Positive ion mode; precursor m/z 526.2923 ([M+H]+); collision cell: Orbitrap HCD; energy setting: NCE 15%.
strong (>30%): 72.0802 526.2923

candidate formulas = C30H35N7O2 (-0.4 ppm), C25H38F3N7S (-2.1 ppm), C20H42ClFN9O2P (-4.1 ppm), C23H40N7O5P (+4.1 ppm), C24H48ClN3O3S2 (+4.7 ppm); 93 CHNOPSFCl formulas within 5 ppm
formula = C30H35N7O2
precursor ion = C30H36N7O2+
smiles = c12ccccc1n(C1CC1)cc2-c1ccnc(Nc2cc(NC(=O)C=C)c(N(C)CCN(C)C)cc2OC)n1
name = Almonertinib
